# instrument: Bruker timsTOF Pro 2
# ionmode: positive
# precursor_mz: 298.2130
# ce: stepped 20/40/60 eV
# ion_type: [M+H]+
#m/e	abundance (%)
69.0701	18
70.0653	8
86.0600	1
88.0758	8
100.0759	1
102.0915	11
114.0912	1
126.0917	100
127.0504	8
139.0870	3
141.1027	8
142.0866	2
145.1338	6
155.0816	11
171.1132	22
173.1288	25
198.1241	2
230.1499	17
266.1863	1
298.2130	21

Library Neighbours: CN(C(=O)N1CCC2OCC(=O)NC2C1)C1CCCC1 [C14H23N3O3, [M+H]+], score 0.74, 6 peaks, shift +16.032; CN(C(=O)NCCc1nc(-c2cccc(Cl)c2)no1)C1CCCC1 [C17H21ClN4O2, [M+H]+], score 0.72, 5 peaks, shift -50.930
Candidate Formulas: C8H27N9OS (-0.7 ppm), C15H27N3O3 (+1.6 ppm), C9H28N7O2P (+5.1 ppm), C15H27F4N (-7.5 ppm); 11 CHNOPSFCl formulas within 10 ppm
Formula: C15H27N3O3
Groups: lactam, methoxy, urea
Smiles: COCCN1CCCN(C(=O)N(C)C2CCCC2)CC1=O
